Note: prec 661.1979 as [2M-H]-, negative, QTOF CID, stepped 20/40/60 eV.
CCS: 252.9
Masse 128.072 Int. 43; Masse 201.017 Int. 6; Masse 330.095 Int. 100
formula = C15H16F3NO4
precursor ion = C30H31F6N2O8-
fragments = 201.017 C9H4F3O2-; 128.072 C6H10NO2-
smiles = O=C(O)C1CCN(C(=O)Cc2ccc(OC(F)(F)F)cc2)CC1
